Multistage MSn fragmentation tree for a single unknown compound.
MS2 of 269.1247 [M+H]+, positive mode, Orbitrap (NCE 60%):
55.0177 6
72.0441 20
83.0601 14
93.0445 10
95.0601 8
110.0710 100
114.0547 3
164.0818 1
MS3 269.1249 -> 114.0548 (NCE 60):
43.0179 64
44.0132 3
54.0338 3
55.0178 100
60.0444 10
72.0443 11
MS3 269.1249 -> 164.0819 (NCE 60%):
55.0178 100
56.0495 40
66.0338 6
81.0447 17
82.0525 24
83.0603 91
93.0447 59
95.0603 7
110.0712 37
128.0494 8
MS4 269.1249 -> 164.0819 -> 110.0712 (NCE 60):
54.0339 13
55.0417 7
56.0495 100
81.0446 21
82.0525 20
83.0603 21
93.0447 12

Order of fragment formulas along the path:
C11H17N4O4+ -(C6H9N3O2)-> C5H8NO2+
C11H17N4O4+ -(C3H7NO3)-> C8H10N3O+ -(C3H2O)-> C5H8N3+
Formula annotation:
C11H16N4O4
Name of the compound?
Acetylcarnosine
Please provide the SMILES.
CC(=O)NCCC(=O)NC(Cc1cnc[nH]1)C(=O)O
